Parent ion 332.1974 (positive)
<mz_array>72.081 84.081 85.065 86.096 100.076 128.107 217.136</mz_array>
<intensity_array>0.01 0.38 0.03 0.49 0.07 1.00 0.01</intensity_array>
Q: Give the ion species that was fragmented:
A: [M+H]+
Q: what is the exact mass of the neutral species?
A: 331.1896
Q: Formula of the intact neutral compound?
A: C18H25N3O3
Q: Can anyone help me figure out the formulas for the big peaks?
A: 128.107 C7H14NO+; 100.076 C5H10NO+; 86.096 C5H12N+; 84.081 C5H10N+
Q: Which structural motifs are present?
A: amide, lactam, tertiary amine, benzene ring
Q: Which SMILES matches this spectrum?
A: CC1CN(CC(=O)Nc2ccccc2N2CCCC2=O)CCCO1
Q: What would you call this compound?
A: 2-(2-methyl-1,4-oxazepan-4-yl)-N-[2-(2-oxopyrrolidin-1-yl)phenyl]acetamide
Q: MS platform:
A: Bruker timsTOF Pro 2
Q: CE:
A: 40 eV
Q: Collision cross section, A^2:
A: 176.3
